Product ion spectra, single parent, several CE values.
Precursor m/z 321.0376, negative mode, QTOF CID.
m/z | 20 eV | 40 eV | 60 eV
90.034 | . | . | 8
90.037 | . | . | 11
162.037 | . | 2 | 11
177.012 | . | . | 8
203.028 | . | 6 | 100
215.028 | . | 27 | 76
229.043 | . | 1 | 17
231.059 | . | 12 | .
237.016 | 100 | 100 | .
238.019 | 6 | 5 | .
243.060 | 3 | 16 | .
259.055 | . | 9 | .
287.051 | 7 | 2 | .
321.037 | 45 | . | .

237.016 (C10H9N2OS2-) rules the low-energy spectrum, and 203.028 (C10H7N2OS-) rules the high-energy one.
Question: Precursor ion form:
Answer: [M-H]-
Question: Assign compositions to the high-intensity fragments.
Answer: 237.016 C10H9N2OS2-; 203.028 C10H7N2OS-
Question: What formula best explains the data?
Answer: C14H14N2O3S2
Question: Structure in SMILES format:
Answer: O=C1OCCC1Sc1nc2sc3c(c2c(=O)[nH]1)CCCC3
